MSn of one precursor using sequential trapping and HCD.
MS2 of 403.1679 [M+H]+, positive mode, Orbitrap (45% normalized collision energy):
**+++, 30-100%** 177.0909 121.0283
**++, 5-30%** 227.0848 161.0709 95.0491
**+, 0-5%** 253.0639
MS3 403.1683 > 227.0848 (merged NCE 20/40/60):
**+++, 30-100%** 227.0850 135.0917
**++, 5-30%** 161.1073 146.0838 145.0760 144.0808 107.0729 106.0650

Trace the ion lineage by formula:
C21H27N2O4S+ -(C11H12O2)-> C10H15N2O2S+
Composition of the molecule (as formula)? C21H26N2O4S. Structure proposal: CCCCOc1ccc(C(=O)Nc2cc(N3CCCS3(=O)=O)ccc2C)cc1.
